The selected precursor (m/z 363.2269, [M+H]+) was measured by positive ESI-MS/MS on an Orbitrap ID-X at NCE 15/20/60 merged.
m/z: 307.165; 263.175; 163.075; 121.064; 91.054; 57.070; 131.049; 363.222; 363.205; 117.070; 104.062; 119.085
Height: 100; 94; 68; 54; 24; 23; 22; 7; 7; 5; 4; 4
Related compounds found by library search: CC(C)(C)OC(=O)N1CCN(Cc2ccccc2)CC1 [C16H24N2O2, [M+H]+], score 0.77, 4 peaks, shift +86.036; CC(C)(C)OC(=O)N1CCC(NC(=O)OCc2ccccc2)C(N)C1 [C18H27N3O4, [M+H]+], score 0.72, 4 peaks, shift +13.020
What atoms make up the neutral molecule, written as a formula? C20H30N2O4
Key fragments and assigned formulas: 307.165 C16H23N2O4+, 263.175 C15H23N2O2+, 163.075 C10H11O2+, 131.049 C9H7O+, 121.064 C8H9O+, 117.070 C9H9+, 91.054 C7H7+, 57.070 C4H9+
Top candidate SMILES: COC(=O)Cc1ccc(CN2CCN(C(=O)OC(C)(C)C)C(C)C2)cc1
